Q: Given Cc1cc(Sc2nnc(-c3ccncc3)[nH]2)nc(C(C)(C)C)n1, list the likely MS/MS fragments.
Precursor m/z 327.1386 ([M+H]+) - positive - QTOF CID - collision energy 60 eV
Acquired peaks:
abundant: 105.045
less abundant: 79.042 / 118.053 / 123.014 / 133.076 / 150.025 / 311.107
low abundance: 78.034 / 104.050 / 119.059 / 120.056 / 178.034 / 179.039 / 184.086 / 251.130 / 252.126
Collision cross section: 188.0
